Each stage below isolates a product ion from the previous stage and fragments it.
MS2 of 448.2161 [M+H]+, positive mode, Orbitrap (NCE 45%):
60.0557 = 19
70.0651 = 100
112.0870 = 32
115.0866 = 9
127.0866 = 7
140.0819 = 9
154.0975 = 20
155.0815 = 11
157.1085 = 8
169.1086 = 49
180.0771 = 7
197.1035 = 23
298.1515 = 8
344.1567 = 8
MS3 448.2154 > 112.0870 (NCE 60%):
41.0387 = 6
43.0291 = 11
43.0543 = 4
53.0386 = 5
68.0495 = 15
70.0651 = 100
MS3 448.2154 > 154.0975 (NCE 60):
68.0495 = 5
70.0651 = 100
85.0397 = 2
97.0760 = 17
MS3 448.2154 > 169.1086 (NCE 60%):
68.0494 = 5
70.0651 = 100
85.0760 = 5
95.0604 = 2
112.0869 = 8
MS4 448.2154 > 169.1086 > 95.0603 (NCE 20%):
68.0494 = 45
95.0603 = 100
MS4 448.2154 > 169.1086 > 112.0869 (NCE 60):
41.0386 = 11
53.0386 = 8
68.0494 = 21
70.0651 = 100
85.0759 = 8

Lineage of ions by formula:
C16H30N7O8+ -(C11H20N4O8)-> C5H10N3+
C16H30N7O8+ -(C9H18N4O7)-> C7H12N3O+
C16H30N7O8+ -(C9H17N3O7)-> C7H13N4O+ -(C2H6N2O)-> C5H7N2+
C16H30N7O8+ -(C9H17N3O7)-> C7H13N4O+ -(C2H3NO)-> C5H10N3+
FORMULA	C16H29N7O8
SMILES	NC(N)=NCCCC(N)C(=O)NCC(=O)NC(CCC(=O)O)C(=O)NC(CO)C(=O)O
NAME	Arg-gly-glu-ser
